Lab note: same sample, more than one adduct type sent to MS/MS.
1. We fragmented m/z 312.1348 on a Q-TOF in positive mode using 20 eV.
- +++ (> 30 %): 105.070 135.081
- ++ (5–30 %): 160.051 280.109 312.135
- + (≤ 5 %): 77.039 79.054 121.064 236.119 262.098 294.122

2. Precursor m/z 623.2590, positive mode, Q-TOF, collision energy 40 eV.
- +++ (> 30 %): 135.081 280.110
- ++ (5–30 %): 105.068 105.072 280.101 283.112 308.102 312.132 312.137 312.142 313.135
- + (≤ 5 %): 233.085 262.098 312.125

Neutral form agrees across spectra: 311.1275 from 312.1348 as [M+H]+; 311.1259 from 623.2590 as [2M+H]+.
Elemental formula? C17H17N3O3
Which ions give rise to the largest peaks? from the [2M+H]+ precursor, 280.110 C16H14N3O2+, 262.098 C16H12N3O+, 135.081 C9H11O+
Structure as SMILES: COCc1cccc(CNc2ccc3[nH]nc(C(=O)O)c3c2)c1
